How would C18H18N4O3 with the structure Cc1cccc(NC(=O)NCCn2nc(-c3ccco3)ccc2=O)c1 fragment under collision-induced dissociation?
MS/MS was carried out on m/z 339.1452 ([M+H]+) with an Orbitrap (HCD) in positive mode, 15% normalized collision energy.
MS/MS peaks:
(232.0719, 100)
(206.0927, 17)
(189.0660, 10)
(108.0807, 9)
